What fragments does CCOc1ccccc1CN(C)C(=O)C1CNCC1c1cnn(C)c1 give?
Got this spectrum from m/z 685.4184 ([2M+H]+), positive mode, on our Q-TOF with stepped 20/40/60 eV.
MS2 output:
strong (>30%): 343.2135 [C19H27N4O2+] 135.0809 [C9H11O+]
CCS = 281.5
